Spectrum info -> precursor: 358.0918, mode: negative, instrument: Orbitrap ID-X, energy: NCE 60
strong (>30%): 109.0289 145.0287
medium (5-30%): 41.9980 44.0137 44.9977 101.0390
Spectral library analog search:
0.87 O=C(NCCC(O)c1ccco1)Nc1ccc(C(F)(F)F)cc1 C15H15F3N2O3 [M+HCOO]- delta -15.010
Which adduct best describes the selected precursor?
[M+HCOO]-
Formulas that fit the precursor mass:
C9H19N3O7S (-2.5 ppm), C6H16F4N5O3P (+2.9 ppm), C17H15NO5 (-4.6 ppm), C13H11F4N5 (-4.7 ppm), C11H13F2N7S (+4.7 ppm); 29 CHNOPSFCl formulas within 5 ppm
State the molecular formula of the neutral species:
C17H15NO5
Key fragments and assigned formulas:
145.0287 C9H5O2-; 109.0289 C6H5O2-; 101.0390 C8H5-; 44.0137 CH2NO-; 41.9980 CNO-
Which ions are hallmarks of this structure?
41.9980 = cyanate
What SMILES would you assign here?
O=C(NCCC(O)c1ccco1)c1cc(=O)c2ccccc2o1
